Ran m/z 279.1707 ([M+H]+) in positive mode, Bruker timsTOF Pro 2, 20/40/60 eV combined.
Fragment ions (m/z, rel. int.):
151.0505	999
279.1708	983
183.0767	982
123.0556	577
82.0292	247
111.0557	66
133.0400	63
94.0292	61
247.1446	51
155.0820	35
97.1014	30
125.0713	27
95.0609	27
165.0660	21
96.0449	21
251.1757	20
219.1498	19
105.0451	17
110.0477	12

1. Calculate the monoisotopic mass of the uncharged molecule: 278.1630
2. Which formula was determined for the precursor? C15H23N2O3+
3. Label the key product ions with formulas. 247.1446 C14H19N2O2+; 183.0767 C8H11N2O3+; 155.0820 C7H11N2O2+; 151.0505 C7H7N2O2+; 133.0400 C7H5N2O+; 123.0556 C6H7N2O+; 111.0557 C5H7N2O+; 94.0292 C5H4NO+
4. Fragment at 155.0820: C7H11N2O2+
5. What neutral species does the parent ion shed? CH4O (methanol) to 247.1446
6. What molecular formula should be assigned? C15H22N2O3
7. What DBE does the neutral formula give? 6
8. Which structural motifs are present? amide; methoxy; pyridine
9. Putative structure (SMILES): COCC(=O)Nc1ncccc1OCC1CCCCC1
10. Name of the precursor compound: N-[3-(cyclohexylmethoxy)pyridin-2-yl]-2-methoxyacetamide
